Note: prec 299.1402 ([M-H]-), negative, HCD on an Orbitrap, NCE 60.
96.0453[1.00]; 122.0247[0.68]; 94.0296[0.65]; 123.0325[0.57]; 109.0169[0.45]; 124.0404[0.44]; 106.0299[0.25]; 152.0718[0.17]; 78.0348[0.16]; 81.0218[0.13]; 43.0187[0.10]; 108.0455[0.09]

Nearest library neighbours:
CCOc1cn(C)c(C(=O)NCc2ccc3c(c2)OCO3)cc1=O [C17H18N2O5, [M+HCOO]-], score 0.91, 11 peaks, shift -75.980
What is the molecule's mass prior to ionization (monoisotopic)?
300.1474
Possible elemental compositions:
C17H20N2O3 (+0.3 ppm), C10H26ClN4O2P (-2.4 ppm), C13H24F3O2P (+2.9 ppm); 15 CHNOPSFCl formulas within 5 ppm
Molecular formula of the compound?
C17H20N2O3
What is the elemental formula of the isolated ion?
C17H19N2O3-
Assigned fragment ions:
122.0247 C6H4NO2-, 96.0453 C5H6NO-, 94.0296 C5H4NO-
Please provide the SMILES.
CCOc1cn(C)c(C(=O)Nc2ccccc2CC)cc1=O
